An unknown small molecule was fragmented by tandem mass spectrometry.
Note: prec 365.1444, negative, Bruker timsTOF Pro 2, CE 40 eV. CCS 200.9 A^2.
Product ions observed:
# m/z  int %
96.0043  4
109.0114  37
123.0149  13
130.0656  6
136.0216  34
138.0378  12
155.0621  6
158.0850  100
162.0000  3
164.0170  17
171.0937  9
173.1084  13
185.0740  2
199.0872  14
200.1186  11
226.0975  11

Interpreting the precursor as [M-H]- gives M = 365.1444 + 1.0073, i.e. 366.1517 Da.
Taking C20H22N4OS from the 82 candidates at 10 ppm (+0.7 ppm error, RDBE 12).
Fragment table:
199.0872 C12H11N2O-, loss of C8H10N2S
173.1084 C11H13N2-, loss of C9H8N2OS
164.0170 C8H6NOS-, loss of C12H15N3
136.0216 C7H6NS-, loss of C13H15N3O
109.0114 C6H5S-, loss of C14H16N4O
Compound: Cc1ccc(C)c(-n2ncc(NC(=O)N3CCc4sccc4C3)c2C)c1; Formula: C20H22N4OS
